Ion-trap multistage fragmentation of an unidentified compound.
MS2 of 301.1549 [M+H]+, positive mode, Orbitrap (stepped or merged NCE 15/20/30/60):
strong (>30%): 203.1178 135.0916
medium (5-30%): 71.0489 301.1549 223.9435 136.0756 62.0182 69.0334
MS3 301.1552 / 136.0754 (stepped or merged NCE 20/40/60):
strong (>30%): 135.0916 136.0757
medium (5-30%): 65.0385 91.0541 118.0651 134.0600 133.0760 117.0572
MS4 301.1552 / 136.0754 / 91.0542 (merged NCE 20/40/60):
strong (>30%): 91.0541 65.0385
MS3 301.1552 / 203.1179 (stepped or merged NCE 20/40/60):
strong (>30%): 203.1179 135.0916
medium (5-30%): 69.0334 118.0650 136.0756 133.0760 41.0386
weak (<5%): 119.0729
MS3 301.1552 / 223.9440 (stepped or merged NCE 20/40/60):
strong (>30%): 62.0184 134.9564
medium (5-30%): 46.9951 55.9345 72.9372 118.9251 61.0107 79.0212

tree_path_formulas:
C17H21N2O3+, minus C5H6O2 gives C12H15N2O+
1. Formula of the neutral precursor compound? C17H20N2O3
2. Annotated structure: O=C(Nc1ccc2c(c1)N(C(=O)C1CCCO1)CC2)C1CC1
